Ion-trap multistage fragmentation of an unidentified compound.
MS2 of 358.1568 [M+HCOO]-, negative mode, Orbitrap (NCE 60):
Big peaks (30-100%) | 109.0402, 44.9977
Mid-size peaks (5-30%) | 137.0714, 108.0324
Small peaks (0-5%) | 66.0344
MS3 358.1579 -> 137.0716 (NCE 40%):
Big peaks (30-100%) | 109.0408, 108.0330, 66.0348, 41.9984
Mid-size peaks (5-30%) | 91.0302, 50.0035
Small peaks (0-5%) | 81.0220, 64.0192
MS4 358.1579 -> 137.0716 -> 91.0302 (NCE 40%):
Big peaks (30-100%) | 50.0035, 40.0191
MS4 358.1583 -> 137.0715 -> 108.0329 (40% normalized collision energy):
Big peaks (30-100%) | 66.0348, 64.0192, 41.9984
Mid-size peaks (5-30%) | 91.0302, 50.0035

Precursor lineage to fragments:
C16H22F2N3O4- -(C9H13F2NO3)-> C7H9N2O- -(C2H6O)-> C5H3N2-
C16H22F2N3O4- -(C9H13F2NO3)-> C7H9N2O- -(C2H5)-> C5H4N2O-
1. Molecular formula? C15H21F2N3O2
2. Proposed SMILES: FC1(F)CCC(C)(NC(=O)Nc2cccc(OCC)n2)CC1
